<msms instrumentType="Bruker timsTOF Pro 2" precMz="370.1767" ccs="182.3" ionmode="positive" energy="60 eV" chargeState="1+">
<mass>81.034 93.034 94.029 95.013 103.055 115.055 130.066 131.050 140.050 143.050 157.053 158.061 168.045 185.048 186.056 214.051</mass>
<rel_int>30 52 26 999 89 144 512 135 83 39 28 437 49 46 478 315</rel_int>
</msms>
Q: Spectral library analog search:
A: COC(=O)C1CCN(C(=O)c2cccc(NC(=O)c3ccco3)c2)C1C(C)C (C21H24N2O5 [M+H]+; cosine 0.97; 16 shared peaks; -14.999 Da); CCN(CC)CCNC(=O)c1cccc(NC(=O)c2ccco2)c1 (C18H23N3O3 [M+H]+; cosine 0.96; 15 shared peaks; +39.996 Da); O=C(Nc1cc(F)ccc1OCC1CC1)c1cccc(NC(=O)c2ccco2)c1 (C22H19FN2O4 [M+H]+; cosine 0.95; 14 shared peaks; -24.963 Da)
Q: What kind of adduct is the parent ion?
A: [M+H]+
Q: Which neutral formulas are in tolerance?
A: C13H29ClN5O3P (-0.6 ppm), C20H23N3O4 (+1.5 ppm), C17H30ClF2NOS (-2.8 ppm), C15H29F2N3OS2 (-7.0 ppm); 67 CHNOPSFCl formulas within 10 ppm
Q: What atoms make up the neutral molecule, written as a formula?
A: C20H23N3O4
Q: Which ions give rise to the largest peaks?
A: 214.051 C12H8NO3+; 186.056 C11H8NO2+; 158.061 C10H8NO+; 140.050 C10H6N+; 131.050 C9H7O+; 130.066 C9H8N+; 95.013 C5H3O2+; 93.034 C6H5O+
Q: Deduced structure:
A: CCC(=O)N1CCCN(C(=O)c2cccc(NC(=O)c3ccco3)c2)CC1
